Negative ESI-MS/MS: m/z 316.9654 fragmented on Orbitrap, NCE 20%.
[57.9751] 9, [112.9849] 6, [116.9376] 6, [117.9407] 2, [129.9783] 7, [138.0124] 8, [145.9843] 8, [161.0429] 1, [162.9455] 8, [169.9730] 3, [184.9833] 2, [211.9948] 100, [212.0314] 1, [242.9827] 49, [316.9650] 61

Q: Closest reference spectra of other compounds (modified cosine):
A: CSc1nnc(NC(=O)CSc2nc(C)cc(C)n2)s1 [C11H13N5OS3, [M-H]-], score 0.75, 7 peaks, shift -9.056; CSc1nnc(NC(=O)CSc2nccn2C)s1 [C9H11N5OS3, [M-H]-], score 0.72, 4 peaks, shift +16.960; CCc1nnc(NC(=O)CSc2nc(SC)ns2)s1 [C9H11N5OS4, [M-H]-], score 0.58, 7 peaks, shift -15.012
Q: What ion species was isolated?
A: [M-H]-
Q: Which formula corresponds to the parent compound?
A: C9H10N4OS4
Q: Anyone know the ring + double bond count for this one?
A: 7
Q: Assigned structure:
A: CSc1nnc(NC(=O)CSc2nc(C)cs2)s1
